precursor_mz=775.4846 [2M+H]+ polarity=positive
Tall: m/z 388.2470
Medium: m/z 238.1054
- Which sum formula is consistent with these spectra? C19H29N7O2
- Peak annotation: 238.1054 C8H12N7O2+
- Top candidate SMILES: n1oc(C)nc1Cn1nnc(NC(=O)NC2CCC3(CCCCC3)CC2)c1C
- Instrument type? Bruker timsTOF Pro 2
- Energy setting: 40 eV
- Collision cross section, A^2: 288.6
